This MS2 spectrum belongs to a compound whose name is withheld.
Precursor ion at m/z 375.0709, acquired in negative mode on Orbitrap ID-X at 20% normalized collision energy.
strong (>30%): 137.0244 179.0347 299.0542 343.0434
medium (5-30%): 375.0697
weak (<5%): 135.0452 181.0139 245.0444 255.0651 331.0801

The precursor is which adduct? [M-H]-. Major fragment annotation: 343.0434 C17H11O8-, 299.0542 C16H11O6-, 137.0244 C7H5O3-. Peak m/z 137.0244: C7H5O3-. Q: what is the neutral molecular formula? C18H16O9. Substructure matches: carboxylic acid; lactone; phenol; methoxy; benzene ring. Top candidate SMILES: COCc1c(O)c(C(=O)O)c(C)c2c1OC(=O)c1c(C)cc(O)c(O)c1O2.
